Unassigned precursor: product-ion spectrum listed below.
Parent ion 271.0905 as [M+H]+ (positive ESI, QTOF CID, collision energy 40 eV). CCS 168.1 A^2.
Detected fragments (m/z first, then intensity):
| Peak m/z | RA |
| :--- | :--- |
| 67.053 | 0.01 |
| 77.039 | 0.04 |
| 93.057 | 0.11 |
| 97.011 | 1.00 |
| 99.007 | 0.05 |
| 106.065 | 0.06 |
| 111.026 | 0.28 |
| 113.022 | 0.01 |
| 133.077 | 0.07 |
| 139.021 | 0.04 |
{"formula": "C15H14N2OS", "smiles": "N#CCc1ccc(NC(=O)CCc2ccsc2)cc1", "name": "N-[4-(cyanomethyl)phenyl]-3-(thiophen-3-yl)propanamide"}
